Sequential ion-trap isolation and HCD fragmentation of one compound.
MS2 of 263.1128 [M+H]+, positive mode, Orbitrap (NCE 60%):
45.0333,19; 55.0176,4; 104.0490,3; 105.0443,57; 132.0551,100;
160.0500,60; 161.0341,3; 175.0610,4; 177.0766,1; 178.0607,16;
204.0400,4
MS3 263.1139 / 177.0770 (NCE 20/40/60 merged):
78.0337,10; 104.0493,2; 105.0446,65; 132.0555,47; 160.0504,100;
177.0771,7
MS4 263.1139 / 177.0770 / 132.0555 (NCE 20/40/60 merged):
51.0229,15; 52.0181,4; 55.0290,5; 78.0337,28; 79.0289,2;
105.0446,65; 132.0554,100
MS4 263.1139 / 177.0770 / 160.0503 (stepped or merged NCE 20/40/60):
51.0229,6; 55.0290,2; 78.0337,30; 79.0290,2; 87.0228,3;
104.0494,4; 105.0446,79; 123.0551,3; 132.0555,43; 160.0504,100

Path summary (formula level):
C12H15N4O3+, minus C4H6O2 gives C8H9N4O+, minus CH3NO gives C7H6N3+
C12H15N4O3+, minus C4H6O2 gives C8H9N4O+, minus H3N gives C8H6N3O+
Formula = C12H14N4O3
Smiles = [nH]1nc(C(N)=O)c2cc(NC(=O)CCOC)ccc12
